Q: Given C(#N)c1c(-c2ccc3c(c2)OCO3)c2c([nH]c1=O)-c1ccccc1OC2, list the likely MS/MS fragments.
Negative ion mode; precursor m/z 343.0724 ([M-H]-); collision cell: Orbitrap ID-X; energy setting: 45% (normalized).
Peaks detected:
> 30 %	315.076 [C19H11N2O3-], 343.070 [C20H11N2O4-], 65.998, 288.065 [C18H10NO3-], 313.060 [C19H9N2O3-], 41.998 [CNO-], 260.070 [C17H10NO2-]
5–30 %	209.034 [C12H5N2O2-], 142.029, 118.029, 314.068 [C19H10N2O3-], 272.069 [C18H10NO2-], 261.054, 168.044 [C11H6NO-], 222.041 [C13H6N2O2-], 285.065 [C18H9N2O2-], 287.081 [C18H11N2O2-], 245.059, 195.055 [C12H7N2O-]
